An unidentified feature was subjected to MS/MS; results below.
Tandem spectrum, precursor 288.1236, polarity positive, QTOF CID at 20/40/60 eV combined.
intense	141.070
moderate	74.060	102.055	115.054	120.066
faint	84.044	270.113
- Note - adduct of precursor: [M+H]+
- Give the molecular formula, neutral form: C16H17NO4
- SMILES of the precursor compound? CC(O)C(NC(=O)Cc1cccc2ccccc12)C(=O)O
- Name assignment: 3-hydroxy-2-[2-(naphthalen-1-yl)acetamido]butanoic acid
